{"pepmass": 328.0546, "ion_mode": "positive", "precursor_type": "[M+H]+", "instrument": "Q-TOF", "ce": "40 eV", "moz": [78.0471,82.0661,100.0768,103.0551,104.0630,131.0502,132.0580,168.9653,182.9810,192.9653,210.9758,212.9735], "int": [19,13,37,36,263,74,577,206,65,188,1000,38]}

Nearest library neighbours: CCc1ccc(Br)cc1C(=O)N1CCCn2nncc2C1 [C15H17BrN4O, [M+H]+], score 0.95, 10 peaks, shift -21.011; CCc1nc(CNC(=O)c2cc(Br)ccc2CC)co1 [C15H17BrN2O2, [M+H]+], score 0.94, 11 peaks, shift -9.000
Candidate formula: C14H18BrNO3
Which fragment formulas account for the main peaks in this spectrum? 210.9758 C9H8BrO+, 192.9653 C9H6Br+, 182.9810 C8H8Br+, 168.9653 C7H6Br+, 132.0580 C9H8O+, 131.0502 C9H7O+, 104.0630 C8H8+, 100.0768 C5H10NO+
Assigned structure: C1(O)CC(O)CN(C(=O)c2cc(Br)ccc2CC)C1
